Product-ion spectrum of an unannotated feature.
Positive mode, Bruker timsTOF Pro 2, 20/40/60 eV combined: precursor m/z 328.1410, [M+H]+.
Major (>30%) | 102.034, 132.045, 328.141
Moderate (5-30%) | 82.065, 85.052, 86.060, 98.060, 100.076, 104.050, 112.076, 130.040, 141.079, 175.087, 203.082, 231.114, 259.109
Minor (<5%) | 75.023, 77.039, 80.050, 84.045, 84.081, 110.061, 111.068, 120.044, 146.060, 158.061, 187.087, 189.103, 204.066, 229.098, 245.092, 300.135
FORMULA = C16H17N5O3
SMILES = N#Cc1ccc(OCC(=O)N2CCOC(Cn3ccnn3)C2)cc1
